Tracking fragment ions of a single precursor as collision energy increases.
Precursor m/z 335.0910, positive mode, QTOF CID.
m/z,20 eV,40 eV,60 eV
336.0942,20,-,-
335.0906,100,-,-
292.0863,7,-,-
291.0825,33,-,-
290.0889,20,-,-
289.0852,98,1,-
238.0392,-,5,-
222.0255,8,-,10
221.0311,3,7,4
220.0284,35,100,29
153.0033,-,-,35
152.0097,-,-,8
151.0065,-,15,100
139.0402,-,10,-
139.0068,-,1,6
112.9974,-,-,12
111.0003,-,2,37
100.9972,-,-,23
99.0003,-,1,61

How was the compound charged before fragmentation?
[M+H]+
Exercise: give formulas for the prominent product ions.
289.0852 C14H14ClN4O+; 220.0284 C10H7ClN3O+; 111.0003 C6H4Cl+
Neutral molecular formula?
C15H15ClN4O3
Top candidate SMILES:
Cc1nc(C(=O)N2CCCC2C(=O)O)nn1-c1ccc(Cl)cc1
